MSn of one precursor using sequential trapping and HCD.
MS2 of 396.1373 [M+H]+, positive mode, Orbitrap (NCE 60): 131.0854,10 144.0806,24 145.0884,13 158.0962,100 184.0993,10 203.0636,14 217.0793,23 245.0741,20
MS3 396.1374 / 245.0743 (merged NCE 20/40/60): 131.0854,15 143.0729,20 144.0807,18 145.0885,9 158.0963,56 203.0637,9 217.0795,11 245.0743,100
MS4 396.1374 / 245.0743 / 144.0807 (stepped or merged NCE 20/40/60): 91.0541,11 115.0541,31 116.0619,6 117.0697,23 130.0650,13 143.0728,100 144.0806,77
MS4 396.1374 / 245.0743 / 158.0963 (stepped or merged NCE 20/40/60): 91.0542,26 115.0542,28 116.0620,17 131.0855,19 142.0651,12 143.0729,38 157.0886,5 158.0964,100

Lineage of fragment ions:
C21H22N3O3S+, minus C8H9NO2 gives C13H13N2OS+
Which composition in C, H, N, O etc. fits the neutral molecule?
C21H21N3O3S
Identify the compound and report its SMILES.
Cc1cccc(-n2ccnc2SCC(=O)Nc2ccc3c(c2)OCCO3)c1C
